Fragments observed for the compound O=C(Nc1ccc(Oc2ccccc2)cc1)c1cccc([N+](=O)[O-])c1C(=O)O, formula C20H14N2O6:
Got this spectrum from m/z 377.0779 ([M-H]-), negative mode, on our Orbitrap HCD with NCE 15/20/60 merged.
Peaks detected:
45.9928	47	NO2-
92.0259	16	C6H4O-
108.0208	3
122.0238	29	C6H4NO2-
210.0545	6	C13H8NO2-
333.0859	100	C19H13N2O4-
